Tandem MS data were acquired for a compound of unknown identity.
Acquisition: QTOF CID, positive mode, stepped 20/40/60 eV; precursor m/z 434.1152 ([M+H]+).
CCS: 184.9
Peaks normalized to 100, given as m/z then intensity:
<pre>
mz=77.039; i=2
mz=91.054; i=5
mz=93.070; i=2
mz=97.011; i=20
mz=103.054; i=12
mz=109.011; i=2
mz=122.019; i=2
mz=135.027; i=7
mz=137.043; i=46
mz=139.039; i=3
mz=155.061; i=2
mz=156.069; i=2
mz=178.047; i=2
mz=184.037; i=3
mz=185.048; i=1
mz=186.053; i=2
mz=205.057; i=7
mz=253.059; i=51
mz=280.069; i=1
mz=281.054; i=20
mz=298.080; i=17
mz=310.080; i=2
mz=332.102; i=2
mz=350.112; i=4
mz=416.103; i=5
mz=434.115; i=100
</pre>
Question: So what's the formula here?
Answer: C21H18F3N3O2S
Question: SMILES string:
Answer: Cc1cc(=O)c(C(=O)N2CCCC2c2cccs2)nn1-c1ccccc1C(F)(F)F
